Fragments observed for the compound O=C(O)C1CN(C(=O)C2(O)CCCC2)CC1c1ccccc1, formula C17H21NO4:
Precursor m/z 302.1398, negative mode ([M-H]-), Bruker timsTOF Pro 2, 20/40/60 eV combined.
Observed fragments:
302.1396 999
258.1501 204
190.0861 28
140.0711 28
128.0712 523
117.0705 498
115.0551 21
83.0492 80
81.0336 33
CCS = 174.7
